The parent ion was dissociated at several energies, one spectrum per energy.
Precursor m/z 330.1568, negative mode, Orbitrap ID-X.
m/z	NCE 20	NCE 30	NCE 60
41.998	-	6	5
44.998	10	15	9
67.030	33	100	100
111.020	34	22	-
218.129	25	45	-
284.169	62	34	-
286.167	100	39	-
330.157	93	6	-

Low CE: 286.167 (C15H20N5O-) most intense. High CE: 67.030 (C3H3N2-) most intense.
Ionization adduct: [M-H]-
Fragment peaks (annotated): 286.167 C15H20N5O-, 218.129 C12H16N3O-, 111.020 C4H3N2O2-, 67.030 C3H3N2-, 44.998 CHO2-
What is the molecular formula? C16H21N5O3
In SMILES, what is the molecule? CCCc1cc(C(=O)N2CCC(n3cc(C(=O)O)cn3)CC2)n[nH]1
